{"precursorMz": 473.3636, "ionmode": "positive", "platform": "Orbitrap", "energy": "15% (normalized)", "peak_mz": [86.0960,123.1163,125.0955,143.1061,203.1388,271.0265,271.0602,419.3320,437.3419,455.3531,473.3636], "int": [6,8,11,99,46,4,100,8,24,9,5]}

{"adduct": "[M+H-H2O]+", "neutral_mass": "490.3658", "candidate_formulas": "C27H51FO6 (-0.2 ppm), C23H50N6O3S (+0.8 ppm), C30H50O5 (+2.2 ppm), C30H51ClN2O (-4.3 ppm); 21 CHNOPSFCl formulas within 5 ppm", "formula": "C30H50O5", "precursor_ion": "C30H49O4+", "neutral_losses": "H2O (water) to 455.3531, H4O2 (two waters) to 437.3419", "rdbe": "6", "name": "Cycloastragenol", "smiles": "CC(C)(O)C1CCC(C)(C2C(O)CC3(C)C4CC(O)C5C(C)(C)C(O)CCC56CC46CCC23C)O1", "main_genus": "Astragalus"}
